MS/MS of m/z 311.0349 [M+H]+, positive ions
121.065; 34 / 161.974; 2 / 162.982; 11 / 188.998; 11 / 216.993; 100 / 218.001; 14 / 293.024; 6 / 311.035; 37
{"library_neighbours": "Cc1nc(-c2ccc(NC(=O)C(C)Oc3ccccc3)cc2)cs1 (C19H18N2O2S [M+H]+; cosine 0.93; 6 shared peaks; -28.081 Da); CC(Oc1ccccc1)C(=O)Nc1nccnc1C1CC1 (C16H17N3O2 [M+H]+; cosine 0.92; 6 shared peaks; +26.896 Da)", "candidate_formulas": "C14H12Cl2N2O2 (+0.1 ppm), C10H12F6S2 (-2.7 ppm), C20H6O4 (+3.3 ppm); 48 CHNOPSFCl formulas within 5 ppm", "formula": "C14H12Cl2N2O2", "groups": "amide, benzene ring, pyridine, aryl chloride", "smiles": "CC(Oc1ccccc1)C(=O)Nc1ncc(Cl)cc1Cl", "name": "N-(3,5-dichloro-2-pyridinyl)-2-phenoxypropanamide", "instrument": "Orbitrap ID-X", "collision_energy": "NCE 20"}
